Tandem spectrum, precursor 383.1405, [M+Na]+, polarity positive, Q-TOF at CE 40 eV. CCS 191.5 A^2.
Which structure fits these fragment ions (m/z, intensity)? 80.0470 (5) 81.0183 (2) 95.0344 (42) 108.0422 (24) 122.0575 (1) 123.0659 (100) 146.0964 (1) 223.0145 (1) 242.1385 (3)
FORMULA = C19H24N2O3S
GROUPS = amide; aniline nitrogen; sulfonamide; benzene ring
SMILES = N(CCC(=O)NCCC)(c1ccc(C)cc1)S(=O)(=O)c1ccccc1
